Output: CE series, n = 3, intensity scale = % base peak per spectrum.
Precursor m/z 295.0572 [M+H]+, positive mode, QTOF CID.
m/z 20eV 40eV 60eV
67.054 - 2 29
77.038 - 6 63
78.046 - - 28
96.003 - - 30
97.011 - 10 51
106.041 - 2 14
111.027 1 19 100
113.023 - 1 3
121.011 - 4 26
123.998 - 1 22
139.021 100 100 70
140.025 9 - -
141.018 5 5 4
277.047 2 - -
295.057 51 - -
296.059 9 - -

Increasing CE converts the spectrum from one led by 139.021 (C7H7OS+) to one led by 111.027 (C6H7S+).
Annotate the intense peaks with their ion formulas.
139.021 C7H7OS+; 123.998 C6H4OS+; 121.011 C7H5S+; 111.027 C6H7S+; 97.011 C5H5S+; 96.003 C5H4S+
Best-fit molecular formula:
C13H14N2O2S2
Inferred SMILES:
CCc1ccsc1C(=O)Nc1nc2c(s1)COCC2
